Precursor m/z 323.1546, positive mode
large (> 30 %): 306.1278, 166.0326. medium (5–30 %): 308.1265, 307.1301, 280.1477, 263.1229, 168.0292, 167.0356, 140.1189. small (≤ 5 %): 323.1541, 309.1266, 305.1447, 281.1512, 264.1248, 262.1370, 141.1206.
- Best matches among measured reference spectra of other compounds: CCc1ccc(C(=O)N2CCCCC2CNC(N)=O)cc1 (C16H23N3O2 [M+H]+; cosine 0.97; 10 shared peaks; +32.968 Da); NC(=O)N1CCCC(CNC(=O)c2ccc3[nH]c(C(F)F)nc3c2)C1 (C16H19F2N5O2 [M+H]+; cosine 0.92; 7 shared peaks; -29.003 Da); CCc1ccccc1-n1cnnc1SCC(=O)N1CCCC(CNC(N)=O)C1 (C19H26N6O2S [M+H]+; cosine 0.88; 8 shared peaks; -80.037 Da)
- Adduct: [M+H]+
- Monoisotopic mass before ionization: 322.1463
- What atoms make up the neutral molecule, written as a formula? C15H22N4O2S
- Elemental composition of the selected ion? C15H23N4O2S+
- Top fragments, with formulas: 306.1278 C15H20N3O2S+, 280.1477 C14H22N3OS+, 263.1229 C14H19N2OS+, 166.0326 C8H8NOS+, 140.1189 C7H14N3+
- Give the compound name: ({1-[6-(ethylsulfanyl)pyridine-3-carbonyl]piperidin-2-yl}methyl)urea
- What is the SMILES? CCSc1ccc(C(=O)N2CCCCC2CNC(N)=O)cn1
- Instrument: Bruker timsTOF Pro 2
- CE: 20 eV
- CCS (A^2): 176.6
